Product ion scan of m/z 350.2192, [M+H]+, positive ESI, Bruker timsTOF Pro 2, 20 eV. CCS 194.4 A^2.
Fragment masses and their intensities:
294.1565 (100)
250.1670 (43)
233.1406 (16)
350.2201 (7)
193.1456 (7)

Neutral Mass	349.2114
Formula	C17H27N5O3
Precursor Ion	C17H28N5O3+
Fragments	294.1565 C13H20N5O3+; 250.1670 C12H20N5O+; 233.1406 C12H17N4O+
Smiles	CN1CCN(c2ccc(NC(=O)CNC(=O)OC(C)(C)C)nc2)CC1
